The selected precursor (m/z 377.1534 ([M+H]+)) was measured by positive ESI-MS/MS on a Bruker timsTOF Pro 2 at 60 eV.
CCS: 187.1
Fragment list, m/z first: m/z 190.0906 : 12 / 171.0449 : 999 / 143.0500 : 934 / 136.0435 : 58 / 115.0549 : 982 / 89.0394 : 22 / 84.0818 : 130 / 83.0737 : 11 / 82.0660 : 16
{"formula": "C19H24N2O4S", "name": "1-hydroxy-N-[1-(propane-1-sulfonyl)piperidin-4-yl]naphthalene-2-carboxamide", "smiles": "CCCS(=O)(=O)N1CCC(NC(=O)c2ccc3ccccc3c2O)CC1"}
